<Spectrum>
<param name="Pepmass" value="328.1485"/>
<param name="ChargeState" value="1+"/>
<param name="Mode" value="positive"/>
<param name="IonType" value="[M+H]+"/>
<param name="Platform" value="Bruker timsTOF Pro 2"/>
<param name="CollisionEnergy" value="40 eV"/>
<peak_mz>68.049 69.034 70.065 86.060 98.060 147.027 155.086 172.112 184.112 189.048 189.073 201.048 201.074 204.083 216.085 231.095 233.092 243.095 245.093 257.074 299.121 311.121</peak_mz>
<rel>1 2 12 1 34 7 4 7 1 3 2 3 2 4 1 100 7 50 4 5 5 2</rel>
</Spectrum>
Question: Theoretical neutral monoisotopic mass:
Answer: 327.1405
Question: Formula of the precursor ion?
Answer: C18H22N3OS+
Question: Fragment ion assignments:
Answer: 299.121 C17H19N2OS+, 257.074 C14H13N2OS+, 243.095 C14H15N2S+, 231.095 C13H15N2S+, 98.060 C5H8NO+, 70.065 C4H8N+
Question: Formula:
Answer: C18H21N3OS
Question: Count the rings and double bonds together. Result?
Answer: 10
Question: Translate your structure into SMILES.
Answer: O=C(Nc1nc(-c2ccc3c(c2)CCCC3)cs1)C1CCNC1
